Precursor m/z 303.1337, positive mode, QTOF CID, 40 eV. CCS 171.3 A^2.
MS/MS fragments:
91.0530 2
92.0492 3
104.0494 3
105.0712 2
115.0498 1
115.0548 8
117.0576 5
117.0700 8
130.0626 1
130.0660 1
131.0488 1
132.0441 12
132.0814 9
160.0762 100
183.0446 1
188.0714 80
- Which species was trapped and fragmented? [M+H]+
- Elemental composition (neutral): C16H18N2O4
- Functional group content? ester, amide, lactam, benzene ring
- Canonical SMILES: O=C(COC(=O)c1cccc(N2CCCC2=O)c1)NC1CC1
